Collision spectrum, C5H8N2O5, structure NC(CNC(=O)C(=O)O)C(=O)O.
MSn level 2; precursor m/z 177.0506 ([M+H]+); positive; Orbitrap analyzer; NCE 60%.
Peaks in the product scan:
strong (>30%): 42.0337 [C2H4N+] 59.0601 [C2H7N2+] 70.0284 [C3H4NO+] 76.9979 88.0389 [C3H6NO2+]
medium (5-30%): 43.0177 [C2H3O+] 44.0494 [C2H6N+] 57.0445 [C2H5N2+] 58.0285 [C2H4NO+] 60.0441 [C2H6NO+] 69.0444 [C3H5N2+] 77.9959 85.0393 [C3H5N2O+] 95.0085 113.0342 [C4H5N2O2+]
